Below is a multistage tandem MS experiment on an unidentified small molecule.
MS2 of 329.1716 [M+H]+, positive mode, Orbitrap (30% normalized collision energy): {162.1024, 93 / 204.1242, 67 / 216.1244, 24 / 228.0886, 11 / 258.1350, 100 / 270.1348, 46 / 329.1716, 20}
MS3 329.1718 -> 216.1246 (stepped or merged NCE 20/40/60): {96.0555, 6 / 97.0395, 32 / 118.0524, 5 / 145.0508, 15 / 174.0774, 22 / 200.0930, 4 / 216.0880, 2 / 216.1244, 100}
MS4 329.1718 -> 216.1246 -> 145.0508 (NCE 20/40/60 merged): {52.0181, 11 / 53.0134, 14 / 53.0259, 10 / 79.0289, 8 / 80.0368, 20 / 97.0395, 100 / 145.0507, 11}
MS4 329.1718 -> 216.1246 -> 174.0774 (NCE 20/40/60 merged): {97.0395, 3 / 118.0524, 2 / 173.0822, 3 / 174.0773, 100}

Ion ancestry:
C16H21N6O2+ -(C5H7NO2)-> C11H14N5+ -(C4H9N)-> C7H5N4+
C16H21N6O2+ -(C5H7NO2)-> C11H14N5+ -(C3H6)-> C8H8N5+
formula	C16H20N6O2
smiles	C(=O)(Nc1cc(C(C)C)nn1-c1ncccn1)C1CN(C(C)=O)C1
